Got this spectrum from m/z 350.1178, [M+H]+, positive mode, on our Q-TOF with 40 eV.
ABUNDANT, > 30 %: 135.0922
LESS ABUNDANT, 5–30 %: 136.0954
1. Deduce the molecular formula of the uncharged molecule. C16H19N3O4S
2. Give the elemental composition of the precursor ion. C16H20N3O4S+
3. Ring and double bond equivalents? 9
4. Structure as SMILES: O=S(=O)(NCc1cn2c(n1)CCCC2)c1ccc2c(c1)OCCO2
